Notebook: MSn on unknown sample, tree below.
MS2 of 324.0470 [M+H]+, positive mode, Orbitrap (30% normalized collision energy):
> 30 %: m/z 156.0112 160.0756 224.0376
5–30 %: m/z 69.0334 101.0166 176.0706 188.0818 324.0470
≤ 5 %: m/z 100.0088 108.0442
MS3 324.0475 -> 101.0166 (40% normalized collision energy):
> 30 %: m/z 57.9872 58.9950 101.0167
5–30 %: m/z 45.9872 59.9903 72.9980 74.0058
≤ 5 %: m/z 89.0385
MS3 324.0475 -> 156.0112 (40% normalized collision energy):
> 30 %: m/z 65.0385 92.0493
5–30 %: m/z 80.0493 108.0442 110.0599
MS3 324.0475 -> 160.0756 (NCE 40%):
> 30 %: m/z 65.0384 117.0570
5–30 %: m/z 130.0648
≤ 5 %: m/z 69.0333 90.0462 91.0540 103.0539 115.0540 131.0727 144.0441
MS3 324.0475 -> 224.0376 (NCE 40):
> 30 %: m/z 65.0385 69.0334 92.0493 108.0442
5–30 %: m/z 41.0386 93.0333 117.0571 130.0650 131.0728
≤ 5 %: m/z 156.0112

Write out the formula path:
C13H14N3O3S2+ -(C10H9NO3S)-> C3H5N2S+
C13H14N3O3S2+ -(C7H8N2OS)-> C6H6NO2S+
C13H14N3O3S2+ -(C3H4N2O2S2)-> C10H10NO+
C13H14N3O3S2+ -(C3H4N2S)-> C10H10NO3S+
Formula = C13H13N3O3S2
Smiles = O=C(Nc1ccc(S(=O)(=O)Nc2nccs2)cc1)C1CC1
